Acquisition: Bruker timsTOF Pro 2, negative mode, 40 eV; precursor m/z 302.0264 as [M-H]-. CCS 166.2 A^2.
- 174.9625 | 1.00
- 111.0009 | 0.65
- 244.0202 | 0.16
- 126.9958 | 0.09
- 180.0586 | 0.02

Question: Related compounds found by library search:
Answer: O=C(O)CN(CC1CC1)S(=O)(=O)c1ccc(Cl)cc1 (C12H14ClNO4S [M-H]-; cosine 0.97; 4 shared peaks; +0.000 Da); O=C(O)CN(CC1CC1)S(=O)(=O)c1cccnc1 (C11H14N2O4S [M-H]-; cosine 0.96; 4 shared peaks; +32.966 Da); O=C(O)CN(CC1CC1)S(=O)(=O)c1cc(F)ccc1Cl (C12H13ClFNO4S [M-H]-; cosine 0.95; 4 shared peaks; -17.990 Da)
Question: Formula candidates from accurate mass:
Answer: C11H6FN7OS (-0.6 ppm), C12H14ClNO4S (+1.6 ppm), C9H16F2NO2PS2 (+2.8 ppm), C8H12F3N3O2S2 (+4.5 ppm), C8H12F2NO7P (+5.7 ppm); 62 CHNOPSFCl formulas within 10 ppm
Question: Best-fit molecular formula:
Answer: C12H14ClNO4S
Question: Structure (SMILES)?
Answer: O=C(O)CN(CC1CC1)S(=O)(=O)c1cccc(Cl)c1
